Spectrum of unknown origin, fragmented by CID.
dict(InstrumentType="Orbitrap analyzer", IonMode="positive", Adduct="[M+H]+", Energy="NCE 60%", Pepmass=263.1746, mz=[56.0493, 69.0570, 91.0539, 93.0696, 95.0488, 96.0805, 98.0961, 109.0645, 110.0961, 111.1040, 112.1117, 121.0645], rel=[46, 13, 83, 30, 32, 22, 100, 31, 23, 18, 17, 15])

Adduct [M+H]+ -> M = 263.1746 - 1.0073 = 262.1673 Da
Entry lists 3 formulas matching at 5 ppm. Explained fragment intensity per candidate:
C10H23ClN6 +0.2 ppm, 56%
C8H19FN8O +2.8 ppm, 77%
C15H22N2O2 -3.1 ppm, 100%
Formula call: C15H22N2O2 | -3.1 ppm | RDBE 6
Explained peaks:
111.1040 C7H13N+, loss of C8H10NO2
110.0961 C7H12N+, loss of C8H11NO2
109.0645 C7H9O+, loss of C8H14N2O
98.0961 C6H12N+, loss of C9H11NO2
96.0805 C6H10N+, loss of C9H13NO2
95.0488 C6H7O+, loss of C9H16N2O
93.0696 C7H9+, loss of C8H14N2O2
91.0539 C7H7+, loss of C8H16N2O2; benzyl/tropylium
56.0493 C3H6N+, loss of C12H17NO2
Candidate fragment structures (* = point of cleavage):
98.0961 *N1CCC(C)CC1
96.0805 *N1CCC(C)CC1
95.0488 *Oc1cccc(*)c1
93.0696 *Cc1cccc(*)c1
Hence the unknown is O=C(COc1cccc(CN)c1)N1CCC(C)CC1, corresponding to C15H22N2O2.
